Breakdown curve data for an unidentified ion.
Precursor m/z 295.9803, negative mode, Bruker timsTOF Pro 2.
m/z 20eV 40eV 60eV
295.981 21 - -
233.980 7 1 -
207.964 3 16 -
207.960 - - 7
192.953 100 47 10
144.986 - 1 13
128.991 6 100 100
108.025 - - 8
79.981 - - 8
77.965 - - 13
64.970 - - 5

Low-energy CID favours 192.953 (C6H3ClFO2S-), whereas high-energy CID favours 128.991 (C6H3ClF-).
Q: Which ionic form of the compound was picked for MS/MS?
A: [M-H]-
Q: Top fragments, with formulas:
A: 207.964 C6H4ClFNO2S-; 192.953 C6H3ClFO2S-; 128.991 C6H3ClF-; 77.965 NO2S-
Q: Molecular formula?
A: C9H9ClFNO5S
Q: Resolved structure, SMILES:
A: c1(F)ccc(S(=O)(=O)NC(CO)C(=O)O)cc1Cl
Q: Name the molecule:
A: (2R)-2-(3-chloro-4-fluorobenzenesulfonamido)-3-hydroxypropanoic acid
